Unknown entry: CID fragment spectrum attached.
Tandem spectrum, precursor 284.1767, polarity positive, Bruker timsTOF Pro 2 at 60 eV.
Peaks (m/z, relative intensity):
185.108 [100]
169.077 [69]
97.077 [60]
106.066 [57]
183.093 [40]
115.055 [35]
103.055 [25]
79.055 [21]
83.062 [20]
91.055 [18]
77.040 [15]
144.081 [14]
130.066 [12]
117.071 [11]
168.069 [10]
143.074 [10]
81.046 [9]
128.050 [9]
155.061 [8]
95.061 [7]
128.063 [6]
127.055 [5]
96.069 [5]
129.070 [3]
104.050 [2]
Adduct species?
[M+H]+
Neutral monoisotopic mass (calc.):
283.1685
Looking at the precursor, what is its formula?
C17H22N3O+
Annotate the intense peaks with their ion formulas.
185.108 C12H13N2+, 169.077 C11H9N2+, 97.077 C5H9N2+
Composition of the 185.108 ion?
C12H13N2+
Neutral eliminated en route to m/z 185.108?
C5H9NO
Identify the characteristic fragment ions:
91.055 = benzyl/tropylium, 77.040 = phenyl
Determine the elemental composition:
C17H21N3O
Calc. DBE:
9
What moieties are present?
amide; benzene ring; imidazole
Annotation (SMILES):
Cn1ccnc1CC(NC(=O)C1CCC1)c1ccccc1
